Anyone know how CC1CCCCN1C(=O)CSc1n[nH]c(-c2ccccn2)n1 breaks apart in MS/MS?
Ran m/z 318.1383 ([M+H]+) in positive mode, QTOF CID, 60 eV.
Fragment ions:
dominant (over 30%): 105.0456 78.0343 [C5H4N+]
intermediate (5 to 30%): 98.0974 [C6H12N+] 132.0562 92.0501 [C6H6N+] 100.1132 [C6H14N+] 122.0067
minor (up to 5%): 191.0386 [C8H7N4S+] 144.0858 [C7H14NS+] 147.0674 [C7H7N4+] 163.0327 136.0226 [C7H6NS+] 112.1130 [C7H14N+] 123.0142 [C6H5NS+] 84.0808 [C5H10N+]
Collision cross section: 177.6
